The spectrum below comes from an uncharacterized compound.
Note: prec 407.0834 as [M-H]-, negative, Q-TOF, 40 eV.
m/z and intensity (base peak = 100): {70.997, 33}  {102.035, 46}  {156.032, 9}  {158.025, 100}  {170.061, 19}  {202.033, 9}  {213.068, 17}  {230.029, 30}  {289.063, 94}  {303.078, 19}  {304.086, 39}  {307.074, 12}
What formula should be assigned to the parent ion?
C20H15N4O4S-
Top-ranked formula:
C20H16N4O4S
What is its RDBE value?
15
Structural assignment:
COc1ccc(NC(=O)c2oc3ccccc3c2NC(=O)c2snnc2C)cc1
